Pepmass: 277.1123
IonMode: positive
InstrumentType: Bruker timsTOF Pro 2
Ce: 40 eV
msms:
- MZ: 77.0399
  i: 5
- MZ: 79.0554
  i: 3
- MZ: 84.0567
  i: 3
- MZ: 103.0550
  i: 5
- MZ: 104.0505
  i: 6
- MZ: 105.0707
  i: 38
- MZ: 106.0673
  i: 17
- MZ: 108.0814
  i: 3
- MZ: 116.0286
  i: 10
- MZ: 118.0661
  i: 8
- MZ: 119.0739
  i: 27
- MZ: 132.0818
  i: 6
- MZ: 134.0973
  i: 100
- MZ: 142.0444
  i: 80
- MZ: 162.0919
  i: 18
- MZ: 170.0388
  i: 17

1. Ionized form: [M+H]+
2. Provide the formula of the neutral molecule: C13H16N4OS
3. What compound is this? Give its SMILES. CC(Sc1nncn1C)C(=O)N(C)c1ccccc1
